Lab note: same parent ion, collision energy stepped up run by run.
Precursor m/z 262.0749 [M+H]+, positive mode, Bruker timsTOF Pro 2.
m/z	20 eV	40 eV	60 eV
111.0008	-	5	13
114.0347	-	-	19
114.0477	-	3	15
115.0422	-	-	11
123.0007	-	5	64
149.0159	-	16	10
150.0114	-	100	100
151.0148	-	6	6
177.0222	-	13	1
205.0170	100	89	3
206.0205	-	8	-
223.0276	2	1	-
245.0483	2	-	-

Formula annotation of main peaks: 205.0170 C10H6ClN2O+, 177.0222 C9H6ClN2+, 111.0008 C6H4Cl+. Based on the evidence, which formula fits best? C13H12ClN3O. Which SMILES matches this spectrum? O=C(NC1CC1)c1cc(-c2ccc(Cl)cc2)n[nH]1.
